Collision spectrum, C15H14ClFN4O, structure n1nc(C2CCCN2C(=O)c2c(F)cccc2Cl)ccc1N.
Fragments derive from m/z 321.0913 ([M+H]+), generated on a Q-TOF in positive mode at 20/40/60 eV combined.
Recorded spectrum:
# >30%
133.0637 148.0873 [C8H10N3+] 321.0916 [C15H15ClFN4O+]
# 5-30%
128.9907 [C6H3ClF+] 131.0606 [C8H7N2+] 146.0715 [C8H8N3+] 156.9859 [C7H3ClFO+]
CCS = 167.4
